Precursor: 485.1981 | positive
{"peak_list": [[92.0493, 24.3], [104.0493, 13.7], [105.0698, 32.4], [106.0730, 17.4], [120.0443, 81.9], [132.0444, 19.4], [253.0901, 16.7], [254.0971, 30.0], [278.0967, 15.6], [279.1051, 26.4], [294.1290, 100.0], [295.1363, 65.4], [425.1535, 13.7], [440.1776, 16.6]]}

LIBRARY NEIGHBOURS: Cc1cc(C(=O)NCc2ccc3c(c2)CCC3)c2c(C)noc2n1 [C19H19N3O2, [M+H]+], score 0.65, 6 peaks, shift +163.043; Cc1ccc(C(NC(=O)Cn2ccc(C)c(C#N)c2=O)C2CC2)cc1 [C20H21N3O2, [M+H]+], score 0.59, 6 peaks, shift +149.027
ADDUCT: [M+H-H2O]+
NEUTRAL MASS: 502.2005
CANDIDATE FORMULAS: C14H31ClN10O8 (-0.2 ppm), C31H26N4O3 (+1.8 ppm), C23H37Cl2N4O2P (-3.4 ppm), C24H23FN10O2 (+4.9 ppm); 165 CHNOPSFCl formulas within 5 ppm
FORMULA: C31H26N4O3
FRAGMENTS: 440.1776 C30H22N3O+, 295.1363 C22H17N+, 294.1290 C22H16N+
GROUPS: amide, alcohol, benzene ring, indole, pyrimidine
SMILES: Cc1c(-c2ccc(C(N)=O)c3[nH]c4cc(C(C)(C)O)ccc4c23)cccc1-n1cnc2ccccc2c1=O
INSTRUMENT: Orbitrap ID-X
COLLISION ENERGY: 60% (normalized)
